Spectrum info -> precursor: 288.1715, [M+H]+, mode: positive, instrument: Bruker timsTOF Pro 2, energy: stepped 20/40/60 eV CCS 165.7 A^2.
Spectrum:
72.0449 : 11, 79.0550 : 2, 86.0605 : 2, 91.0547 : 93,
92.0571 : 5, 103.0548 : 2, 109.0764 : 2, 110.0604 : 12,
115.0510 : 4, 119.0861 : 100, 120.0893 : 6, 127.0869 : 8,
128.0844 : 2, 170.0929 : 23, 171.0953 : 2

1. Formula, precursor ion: C16H22N3O2+
2. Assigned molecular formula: C16H21N3O2
3. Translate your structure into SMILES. CCc1noc(C)c1NC(=O)NC(C)(C)c1ccccc1
4. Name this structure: 3-(3-ethyl-5-methyl-1,2-oxazol-4-yl)-1-(2-phenylpropan-2-yl)urea
